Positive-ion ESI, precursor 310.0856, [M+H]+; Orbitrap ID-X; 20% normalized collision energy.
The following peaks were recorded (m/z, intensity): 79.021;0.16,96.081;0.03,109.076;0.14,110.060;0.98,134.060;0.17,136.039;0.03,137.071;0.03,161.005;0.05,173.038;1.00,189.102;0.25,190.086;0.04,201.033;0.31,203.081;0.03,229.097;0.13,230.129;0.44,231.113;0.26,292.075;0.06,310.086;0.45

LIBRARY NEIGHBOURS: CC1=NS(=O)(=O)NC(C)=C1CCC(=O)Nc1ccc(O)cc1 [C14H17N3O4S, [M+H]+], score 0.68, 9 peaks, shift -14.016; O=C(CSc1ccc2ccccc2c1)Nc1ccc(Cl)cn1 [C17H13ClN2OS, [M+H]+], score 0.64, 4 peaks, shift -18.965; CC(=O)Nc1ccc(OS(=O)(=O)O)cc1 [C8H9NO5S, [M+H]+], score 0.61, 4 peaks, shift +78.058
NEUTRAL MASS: 309.0783
CANDIDATE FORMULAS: C13H15N3O4S (0.0 ppm), C13H12F5NO2 (-1.6 ppm), C14H16FN3S2 (+4.4 ppm); 28 CHNOPSFCl formulas within 5 ppm
FORMULA: C13H15N3O4S
RDBE: 8
SMILES: N1=C(C)C(CC(=O)Nc2cccc(O)c2)=C(C)NS1(=O)=O
